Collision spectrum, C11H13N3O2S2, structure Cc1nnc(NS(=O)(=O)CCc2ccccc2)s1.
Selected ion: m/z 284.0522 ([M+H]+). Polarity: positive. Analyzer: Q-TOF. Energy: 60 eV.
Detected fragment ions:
- S (above 30% of base peak): 77.039 [C6H5+] / 79.055 [C6H7+] / 103.055 [C8H7+] / 105.071 [C8H9+]
Collision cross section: 154.6
